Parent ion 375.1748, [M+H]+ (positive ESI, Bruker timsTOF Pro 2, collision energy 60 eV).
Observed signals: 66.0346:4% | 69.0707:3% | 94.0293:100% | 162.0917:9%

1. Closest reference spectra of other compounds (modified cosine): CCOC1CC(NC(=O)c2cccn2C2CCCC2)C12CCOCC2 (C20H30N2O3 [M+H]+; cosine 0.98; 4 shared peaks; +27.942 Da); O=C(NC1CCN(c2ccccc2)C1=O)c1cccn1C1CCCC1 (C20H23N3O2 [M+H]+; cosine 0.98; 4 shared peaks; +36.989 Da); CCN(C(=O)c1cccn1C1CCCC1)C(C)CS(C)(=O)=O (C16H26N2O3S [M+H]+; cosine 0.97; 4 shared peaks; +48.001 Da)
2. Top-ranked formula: C20H26N2O3S
3. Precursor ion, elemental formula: C20H27N2O3S+
4. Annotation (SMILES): C1(n2cccc2C(=O)NC(CC)CS(=O)(=O)c2ccccc2)CCCC1
